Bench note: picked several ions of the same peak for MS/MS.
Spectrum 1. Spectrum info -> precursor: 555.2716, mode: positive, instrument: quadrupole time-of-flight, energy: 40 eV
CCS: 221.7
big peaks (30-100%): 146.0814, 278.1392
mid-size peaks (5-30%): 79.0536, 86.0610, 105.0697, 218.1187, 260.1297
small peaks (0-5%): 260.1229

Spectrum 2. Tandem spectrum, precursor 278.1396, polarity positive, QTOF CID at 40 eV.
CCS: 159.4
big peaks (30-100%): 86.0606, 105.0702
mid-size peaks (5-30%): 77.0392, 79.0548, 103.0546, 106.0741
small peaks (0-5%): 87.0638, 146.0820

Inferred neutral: 277.1322 from 555.2716 as [2M+H]+, 277.1323 from 278.1396 as [M+H]+
1. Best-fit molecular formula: C15H19NO4
2. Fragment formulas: from the [M+H]+ precursor, 105.0702 C8H9+; 103.0546 C8H7+; 86.0606 C4H8NO+; 79.0548 C6H7+; 77.0392 C6H5+
3. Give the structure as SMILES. c1ccccc1C(C)C(=O)N1CCOCC1CC(=O)O
